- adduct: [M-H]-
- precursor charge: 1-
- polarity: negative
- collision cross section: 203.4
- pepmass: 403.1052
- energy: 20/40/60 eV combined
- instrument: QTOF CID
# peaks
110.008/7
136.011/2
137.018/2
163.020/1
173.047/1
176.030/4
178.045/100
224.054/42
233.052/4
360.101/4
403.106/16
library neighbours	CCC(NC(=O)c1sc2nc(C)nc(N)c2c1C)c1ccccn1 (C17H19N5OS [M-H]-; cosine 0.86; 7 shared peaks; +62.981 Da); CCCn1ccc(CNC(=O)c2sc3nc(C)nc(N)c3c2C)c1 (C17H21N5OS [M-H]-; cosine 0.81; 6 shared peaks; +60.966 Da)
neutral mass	404.1119
candidate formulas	C19H18F2N4O2S (+1.5 ppm), C23H26Cl2S (-1.9 ppm), C24H21ClN2S (+2.7 ppm), C19H27ClFO2PS (-4.2 ppm), C17H12N10O3 (+7.7 ppm); 193 CHNOPSFCl formulas within 10 ppm
formula	C19H18F2N4O2S
precursor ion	C19H17F2N4O2S-
fragments	360.101 C18H16F2N3OS-
rdbe	12
smiles	FC(F)Oc1ccc(C2CC2NC(=O)c2sc3nc(C)nc(N)c3c2C)cc1
